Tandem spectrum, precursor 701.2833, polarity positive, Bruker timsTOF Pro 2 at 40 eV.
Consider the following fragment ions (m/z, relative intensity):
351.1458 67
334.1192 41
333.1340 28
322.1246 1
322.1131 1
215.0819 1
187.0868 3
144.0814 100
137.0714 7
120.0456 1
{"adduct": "[2M+H]+", "formula": "C19H18N4O3", "precursor_ion": "C38H37N8O6+", "rdbe": "13", "groups": "amide, benzene ring, indole", "smiles": "O=C(NCCc1c[nH]c2ccccc12)C(=O)Nc1ccc(C(N)=O)cc1"}
